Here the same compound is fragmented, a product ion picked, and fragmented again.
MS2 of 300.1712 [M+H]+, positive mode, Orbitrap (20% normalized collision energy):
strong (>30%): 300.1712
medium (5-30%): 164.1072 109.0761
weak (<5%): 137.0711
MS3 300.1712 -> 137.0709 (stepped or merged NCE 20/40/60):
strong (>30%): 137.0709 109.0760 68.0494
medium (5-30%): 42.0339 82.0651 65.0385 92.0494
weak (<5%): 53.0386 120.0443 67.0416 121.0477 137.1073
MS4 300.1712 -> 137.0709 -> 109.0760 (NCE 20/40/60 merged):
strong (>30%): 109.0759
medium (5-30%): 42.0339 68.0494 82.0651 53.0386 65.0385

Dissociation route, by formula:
C17H22N3O2+ -(C10H13NO)-> C7H9N2O+ -(CO)-> C6H9N2+
Formula: C17H21N3O2
Tentative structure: Cc1n[nH]c(C)c1CC(=O)N1CCOC(c2ccccc2)C1
Putative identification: 2-(3,5-dimethyl-1H-pyrazol-4-yl)-1-(2-phenylmorpholin-4-yl)ethan-1-one
